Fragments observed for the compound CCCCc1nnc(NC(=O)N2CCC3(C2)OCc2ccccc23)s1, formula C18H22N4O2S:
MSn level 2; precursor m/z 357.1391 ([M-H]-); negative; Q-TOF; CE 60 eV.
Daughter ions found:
"77.0392","7"|"77.0419","6"|"91.0556","4"|"115.0554","27"|"116.0499","3"|"116.0533","4"|"117.0704","21"|"119.0495","9"|"142.0661","36"|"144.0815","67"|"156.0815","53"|"172.0768","100"|"174.0924","23"|"197.0696","3"|"242.0925","55"
